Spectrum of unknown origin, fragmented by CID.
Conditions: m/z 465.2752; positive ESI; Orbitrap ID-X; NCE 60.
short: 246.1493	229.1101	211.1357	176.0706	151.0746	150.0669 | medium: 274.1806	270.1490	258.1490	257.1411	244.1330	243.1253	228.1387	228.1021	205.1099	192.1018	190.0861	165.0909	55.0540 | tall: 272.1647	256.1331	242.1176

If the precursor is [M+H]+, then M = 465.2752 - 1.0073 = 464.2679 Da.
For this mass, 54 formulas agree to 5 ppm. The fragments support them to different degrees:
C21H36N8O2S -0.6 ppm, 98%
C28H36N2O4 +0.9 ppm, 98%
C25H37FN2O5 -1.6 ppm, 98%
C23H37ClN6O2 +2.7 ppm, 100%
C22H37N6O3P +3.1 ppm, 100%
Equal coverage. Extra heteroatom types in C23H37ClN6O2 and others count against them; C28H36N2O4 stands (+0.9 ppm, RDBE 12).
Given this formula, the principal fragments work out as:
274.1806 C17H24NO2+, loss of C11H13NO2
272.1647 C17H22NO2+, loss of C11H15NO2
258.1490 C16H20NO2+, loss of C12H17NO2
257.1411 C16H19NO2+, loss of C12H18NO2
256.1331 C16H18NO2+, loss of C12H19NO2
242.1176 C15H16NO2+, loss of C13H21NO2
205.1099 C12H15NO2+, loss of C16H22NO2
192.1018 C11H14NO2+, loss of C17H23NO2
190.0861 C11H12NO2+, loss of C17H25NO2
npclassifier: Alkaloids > Tyrosine alkaloids
Natural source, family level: Rubiaceae
Best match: Psychotrine (C28H36N2O4), SMILES CCC1CN2CCc3cc(OC)c(OC)cc3C2CC1CC1=NCCc2cc(O)c(OC)cc21
